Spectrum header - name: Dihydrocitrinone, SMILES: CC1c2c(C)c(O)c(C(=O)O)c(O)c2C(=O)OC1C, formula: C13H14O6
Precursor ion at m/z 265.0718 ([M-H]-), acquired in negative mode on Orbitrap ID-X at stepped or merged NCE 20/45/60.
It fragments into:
above 30% of base peak at m/z 177.092,221.081,265.070.
5-30% at m/z 41.003,147.045,247.060.
below 5% at m/z 79.019,133.102,135.045,135.082,148.053,149.061,159.045,161.061,162.069,175.076,177.056,191.035,203.035,203.071.
